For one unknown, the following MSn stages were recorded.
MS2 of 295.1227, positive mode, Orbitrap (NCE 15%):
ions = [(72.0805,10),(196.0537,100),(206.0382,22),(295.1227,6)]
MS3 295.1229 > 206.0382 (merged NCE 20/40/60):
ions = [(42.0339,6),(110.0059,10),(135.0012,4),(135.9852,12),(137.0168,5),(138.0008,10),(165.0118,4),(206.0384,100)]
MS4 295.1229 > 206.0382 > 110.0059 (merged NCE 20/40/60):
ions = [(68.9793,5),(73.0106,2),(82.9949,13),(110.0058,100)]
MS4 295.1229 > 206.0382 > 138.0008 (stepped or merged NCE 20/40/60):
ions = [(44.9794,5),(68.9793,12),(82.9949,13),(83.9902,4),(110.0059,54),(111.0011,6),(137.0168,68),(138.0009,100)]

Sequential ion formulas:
C13H19N4O2S+ -(C4H11NO)-> C9H8N3OS+
What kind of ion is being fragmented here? [M+H]+
Formula: C13H18N4O2S
Propose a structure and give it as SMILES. NC(CCC)C(=O)N(C)Cc1nc(=O)c2sccc2[nH]1
